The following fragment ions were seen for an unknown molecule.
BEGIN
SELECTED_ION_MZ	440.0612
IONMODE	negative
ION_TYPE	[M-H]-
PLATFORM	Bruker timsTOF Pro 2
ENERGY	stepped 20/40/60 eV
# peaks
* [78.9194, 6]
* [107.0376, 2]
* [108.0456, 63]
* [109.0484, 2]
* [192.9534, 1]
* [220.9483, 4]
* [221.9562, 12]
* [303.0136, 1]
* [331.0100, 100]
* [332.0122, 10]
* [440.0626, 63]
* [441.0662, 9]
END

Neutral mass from [M-H]-: 440.0612 + 1.0073 = 441.0685 Da.
Allowing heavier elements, C21H20BrN3O3 fits at -0.7 ppm (RDBE 13).
Working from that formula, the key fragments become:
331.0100 C15H12BrN2O2-, loss of C6H7NO
221.9562 C9H5BrNO-, loss of C12H14N2O2
220.9483 C9H4BrNO-, loss of C12H15N2O2
108.0456 C6H6NO-, loss of C15H13BrN2O2
78.9194 Br-, loss of C21H19N3O3; bromide
We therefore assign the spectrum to Cc1ccc(OC2CCN(C(=O)c3c(O)cnc4c(Br)cccc34)CC2)nc1, a compound of formula C21H20BrN3O3.
